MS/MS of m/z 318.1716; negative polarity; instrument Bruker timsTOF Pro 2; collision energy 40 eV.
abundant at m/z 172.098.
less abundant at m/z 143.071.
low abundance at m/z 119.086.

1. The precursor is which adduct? [M-H]-
2. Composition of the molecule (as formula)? C18H25NO4
3. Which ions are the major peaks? 172.098 C8H14NO3-, 143.071 C7H11O3-
4. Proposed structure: Cc1ccc(CC(=O)NCC(C(=O)O)C2CCOCC2)cc1C
